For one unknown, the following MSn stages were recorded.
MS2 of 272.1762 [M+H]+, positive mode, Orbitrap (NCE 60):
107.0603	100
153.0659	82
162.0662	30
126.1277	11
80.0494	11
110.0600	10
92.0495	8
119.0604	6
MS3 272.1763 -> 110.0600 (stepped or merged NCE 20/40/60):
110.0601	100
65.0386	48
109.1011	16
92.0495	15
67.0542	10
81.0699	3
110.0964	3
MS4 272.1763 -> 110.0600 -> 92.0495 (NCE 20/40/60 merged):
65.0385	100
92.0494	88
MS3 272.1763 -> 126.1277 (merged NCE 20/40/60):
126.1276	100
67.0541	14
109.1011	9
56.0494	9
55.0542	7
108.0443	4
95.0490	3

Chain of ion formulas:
C16H22N3O+ -(C10H14N2)-> C6H8NO+ -(H2O)-> C6H6N+
C16H22N3O+ -(C8H6N2O)-> C8H16N+
Write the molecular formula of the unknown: C16H21N3O. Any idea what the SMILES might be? CC1(C)CCC(NC(=O)c2ccc3cncn3c2)CC1. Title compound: N-(4,4-dimethylcyclohexyl)imidazo[1,5-a]pyridine-6-carboxamide.
